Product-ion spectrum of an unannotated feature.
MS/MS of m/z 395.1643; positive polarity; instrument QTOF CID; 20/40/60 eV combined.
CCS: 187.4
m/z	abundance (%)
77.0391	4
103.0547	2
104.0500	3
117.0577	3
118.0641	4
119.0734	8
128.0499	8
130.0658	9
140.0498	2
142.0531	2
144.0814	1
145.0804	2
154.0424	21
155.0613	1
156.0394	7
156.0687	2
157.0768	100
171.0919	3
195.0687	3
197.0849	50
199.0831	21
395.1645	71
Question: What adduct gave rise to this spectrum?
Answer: [M+H]+
Question: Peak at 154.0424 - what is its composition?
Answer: C8H9ClN+
Question: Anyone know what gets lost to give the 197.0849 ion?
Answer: C12H10N2O
Question: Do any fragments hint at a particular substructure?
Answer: 77.0391 = phenyl
Question: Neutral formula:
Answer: C22H23ClN4O
Question: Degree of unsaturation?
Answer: 13
Question: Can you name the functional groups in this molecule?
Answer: amide; aniline nitrogen; benzene ring; piperazine; pyrazole; aryl chloride
Question: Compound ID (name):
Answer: 1-[4-(3-chlorophenyl)piperazin-1-yl]-3-(1-phenyl-1H-pyrazol-4-yl)propan-1-one
Question: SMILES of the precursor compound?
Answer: O=C(CCc1cnn(-c2ccccc2)c1)N1CCN(c2cccc(Cl)c2)CC1
